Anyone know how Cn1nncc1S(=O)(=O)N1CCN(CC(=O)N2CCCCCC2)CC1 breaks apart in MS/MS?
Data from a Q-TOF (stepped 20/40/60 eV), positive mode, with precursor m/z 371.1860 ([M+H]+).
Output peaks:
minor, below 5%: m/z 208.145 [C11H18N3O+]; 223.168
moderate, 5-30%: m/z 221.153; 226.192 [C12H24N3O+]; 254.133; 99.093 [C5H11N2+]; 169.135 [C9H17N2O+]; 98.097 [C6H12N+]; 181.134 [C10H17N2O+]; 142.124 [C8H16NO+]; 112.113 [C7H14N+]; 95.061 [C5H7N2+]
major, above 30% of base peak: m/z 272.143 [C12H22N3O2S+]; 224.176 [C12H22N3O+]; 371.187 [C15H27N6O3S+]; 97.077 [C5H9N2+]
